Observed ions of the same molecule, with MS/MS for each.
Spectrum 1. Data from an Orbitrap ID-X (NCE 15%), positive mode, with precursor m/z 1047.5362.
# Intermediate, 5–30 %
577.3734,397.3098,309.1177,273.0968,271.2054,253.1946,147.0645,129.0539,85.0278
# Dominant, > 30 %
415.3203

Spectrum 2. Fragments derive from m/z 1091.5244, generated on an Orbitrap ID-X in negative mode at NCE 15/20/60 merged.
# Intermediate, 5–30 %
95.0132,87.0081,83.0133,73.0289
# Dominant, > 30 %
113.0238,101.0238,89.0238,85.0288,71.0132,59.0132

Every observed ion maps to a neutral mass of 1046.5289 from 1047.5362 as [M+H]+; 1046.5262 from 1091.5244 as [M+HCOO]-.
FORMULA: C51H82O22
FRAGMENTS: from the [M+H]+ precursor, 577.3734 C33H53O8+, 147.0645 C6H11O4+, 129.0539 C6H9O3+, 85.0278 C4H5O2+
NAME: Pseudoprotogracillin
SMILES: CC1=C(CCC(C)COC2OC(CO)C(O)C(O)C2O)OC2CC3C4CC=C5CC(OC6OC(CO)C(O)C(OC7OC(CO)C(O)C(O)C7O)C6OC6OC(C)C(O)C(O)C6O)CCC5(C)C4CCC3(C)C12
REPORTED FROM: Dioscorea futschauensis
